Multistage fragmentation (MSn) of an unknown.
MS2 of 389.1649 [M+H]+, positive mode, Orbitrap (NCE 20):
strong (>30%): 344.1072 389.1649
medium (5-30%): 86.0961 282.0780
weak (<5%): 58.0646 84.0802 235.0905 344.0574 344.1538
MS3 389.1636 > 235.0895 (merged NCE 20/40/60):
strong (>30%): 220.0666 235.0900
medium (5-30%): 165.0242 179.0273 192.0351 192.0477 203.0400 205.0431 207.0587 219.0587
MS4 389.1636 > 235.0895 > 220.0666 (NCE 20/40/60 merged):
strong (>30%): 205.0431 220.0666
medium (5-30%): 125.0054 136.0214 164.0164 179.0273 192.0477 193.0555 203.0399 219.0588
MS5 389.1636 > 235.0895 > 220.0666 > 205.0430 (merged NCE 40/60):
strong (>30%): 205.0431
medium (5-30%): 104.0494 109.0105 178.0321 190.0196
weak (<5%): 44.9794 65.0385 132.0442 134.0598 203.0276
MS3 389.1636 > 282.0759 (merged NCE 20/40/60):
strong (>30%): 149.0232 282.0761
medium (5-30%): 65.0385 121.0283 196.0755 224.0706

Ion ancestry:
C19H25N4O3S+ -(C7H10N2O2)-> C12H15N2OS+ -(CH3)-> C11H12N2OS+ -(CH3)-> C10H9N2OS+
Q: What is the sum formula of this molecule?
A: C19H24N4O3S
Q: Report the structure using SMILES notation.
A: COc1ccc(C)c2sc(N(CCCN(C)C)C(=O)c3cc(C)no3)nc12
